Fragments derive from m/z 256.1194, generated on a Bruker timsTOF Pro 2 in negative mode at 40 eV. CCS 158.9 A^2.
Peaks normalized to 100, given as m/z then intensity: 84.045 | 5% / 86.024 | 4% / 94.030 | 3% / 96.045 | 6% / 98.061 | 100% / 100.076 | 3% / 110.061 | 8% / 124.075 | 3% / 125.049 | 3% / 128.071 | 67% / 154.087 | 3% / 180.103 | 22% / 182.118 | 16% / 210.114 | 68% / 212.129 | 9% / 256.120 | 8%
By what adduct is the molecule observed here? [M-H]-
Neutral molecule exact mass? 257.1263
Determine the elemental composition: C12H19NO5
For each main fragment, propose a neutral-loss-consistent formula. 210.114 C11H16NO3-, 128.071 C6H10NO2-, 98.061 C5H8NO-
What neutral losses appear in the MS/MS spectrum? CH2O2 (formic acid (or H2O + CO)) to 210.114
Give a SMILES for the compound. CC1(C(=O)N2CCCC(O)(C(=O)O)C2)CCCO1
